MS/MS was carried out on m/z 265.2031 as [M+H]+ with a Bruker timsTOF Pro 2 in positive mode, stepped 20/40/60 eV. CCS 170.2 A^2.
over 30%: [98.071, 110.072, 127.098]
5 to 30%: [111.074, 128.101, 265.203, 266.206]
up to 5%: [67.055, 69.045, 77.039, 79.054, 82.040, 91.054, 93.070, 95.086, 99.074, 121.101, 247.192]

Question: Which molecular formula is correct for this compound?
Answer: C14H24N4O
Question: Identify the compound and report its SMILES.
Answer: c1nnc(CCNC(=O)CCC2CCCCC2)n1C
